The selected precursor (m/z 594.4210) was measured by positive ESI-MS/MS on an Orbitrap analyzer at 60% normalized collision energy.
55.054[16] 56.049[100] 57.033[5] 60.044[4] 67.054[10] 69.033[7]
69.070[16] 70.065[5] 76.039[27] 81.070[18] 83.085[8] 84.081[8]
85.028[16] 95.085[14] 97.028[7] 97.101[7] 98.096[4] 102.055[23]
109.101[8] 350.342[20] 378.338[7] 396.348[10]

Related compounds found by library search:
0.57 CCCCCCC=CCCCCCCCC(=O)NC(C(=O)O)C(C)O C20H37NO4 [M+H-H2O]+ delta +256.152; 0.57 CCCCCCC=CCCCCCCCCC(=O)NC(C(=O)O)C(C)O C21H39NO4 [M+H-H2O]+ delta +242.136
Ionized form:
[M+H]+
Formulas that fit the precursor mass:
C30H59NO10 (-0.3 ppm), C32H53F2N5O3 (+3.5 ppm), C31H58ClF6N (-4.2 ppm); 53 CHNOPSFCl formulas within 5 ppm
Neutral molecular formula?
C30H59NO10
Elemental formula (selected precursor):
C30H60NO10+
RDB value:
2
Based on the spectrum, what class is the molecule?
Lipids and lipid-like molecules > Fatty Acyls > Fatty acyl glycosides
Which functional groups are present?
carboxylic acid, alcohol, secondary amine, glycoside, long alkyl chain
Can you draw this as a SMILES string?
CC(O)C(CCCCCCCCCCCCCCCCC(O)C(C)NCC(=O)O)OC1OC(CO)C(O)C(O)C1O
What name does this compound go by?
2-[[3,21-dihydroxy-20-[3,4,5-trihydroxy-6-(hydroxymethyl)oxan-2-yl]oxydocosan-2-yl]amino]acetic acid
